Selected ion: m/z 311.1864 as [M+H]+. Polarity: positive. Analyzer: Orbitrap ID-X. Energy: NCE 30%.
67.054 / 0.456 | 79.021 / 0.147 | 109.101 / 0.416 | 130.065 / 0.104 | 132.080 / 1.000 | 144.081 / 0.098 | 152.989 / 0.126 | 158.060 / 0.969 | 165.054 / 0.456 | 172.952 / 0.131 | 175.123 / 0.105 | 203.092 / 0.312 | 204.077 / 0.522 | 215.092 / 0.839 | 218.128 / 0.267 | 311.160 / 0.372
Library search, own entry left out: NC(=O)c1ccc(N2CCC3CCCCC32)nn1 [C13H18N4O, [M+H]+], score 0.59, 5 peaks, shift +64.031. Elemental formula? C18H22N4O. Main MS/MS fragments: 215.092 C11H11N4O+; 203.092 C10H11N4O+; 132.080 C9H10N+; 109.101 C8H13+; 67.054 C5H7+. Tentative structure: Cc1ccc(-n2cc(C(=O)NCCC3=CCCCC3)nn2)cc1.
